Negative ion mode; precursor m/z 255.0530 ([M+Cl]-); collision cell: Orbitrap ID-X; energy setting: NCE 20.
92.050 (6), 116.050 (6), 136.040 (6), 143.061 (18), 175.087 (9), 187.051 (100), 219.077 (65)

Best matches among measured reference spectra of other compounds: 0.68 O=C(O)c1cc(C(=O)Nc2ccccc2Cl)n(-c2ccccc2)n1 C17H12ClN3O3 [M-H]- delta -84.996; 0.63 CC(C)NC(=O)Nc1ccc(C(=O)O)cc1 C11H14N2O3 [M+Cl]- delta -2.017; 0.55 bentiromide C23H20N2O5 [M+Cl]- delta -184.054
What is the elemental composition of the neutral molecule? C11H12N2O3
Annotate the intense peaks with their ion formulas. 219.077 C11H11N2O3-; 187.051 C10H7N2O2-; 143.061 C9H7N2-
